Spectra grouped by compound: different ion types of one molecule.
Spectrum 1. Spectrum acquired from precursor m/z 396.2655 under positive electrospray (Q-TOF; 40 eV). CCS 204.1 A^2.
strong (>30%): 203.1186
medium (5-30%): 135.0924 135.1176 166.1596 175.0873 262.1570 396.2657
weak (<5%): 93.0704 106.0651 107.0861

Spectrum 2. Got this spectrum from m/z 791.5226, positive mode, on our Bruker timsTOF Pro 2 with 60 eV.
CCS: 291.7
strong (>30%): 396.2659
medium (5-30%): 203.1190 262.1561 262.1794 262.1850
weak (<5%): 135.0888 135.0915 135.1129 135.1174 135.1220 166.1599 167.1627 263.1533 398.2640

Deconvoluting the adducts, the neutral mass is 395.2582 from 396.2655 as [M+H]+; 395.2577 from 791.5226 as [2M+H]+.
Formula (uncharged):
C24H33N3O2
What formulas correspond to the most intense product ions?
from the [M+H]+ precursor, 203.1186 C12H15N2O+; 175.0873 C10H11N2O+; 166.1596 C11H20N+; 135.1176 C10H15+; 135.0924 C8H11N2+
Structure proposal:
CCN1C(=O)CCC(C(=O)N(C)C2C3CC4CC(C3)CC2C4)C1c1ccncc1
